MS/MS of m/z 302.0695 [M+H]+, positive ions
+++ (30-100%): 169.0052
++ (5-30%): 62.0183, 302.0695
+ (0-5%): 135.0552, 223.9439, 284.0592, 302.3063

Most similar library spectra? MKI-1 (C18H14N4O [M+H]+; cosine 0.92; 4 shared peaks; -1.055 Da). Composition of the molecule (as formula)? C15H12ClN3O2. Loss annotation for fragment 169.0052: C7H7N3. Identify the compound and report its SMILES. c1c(Cl)ccc(OC)c1C(=O)Nc1nc2ccccc2[nH]1. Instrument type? Orbitrap ID-X. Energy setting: NCE 30.
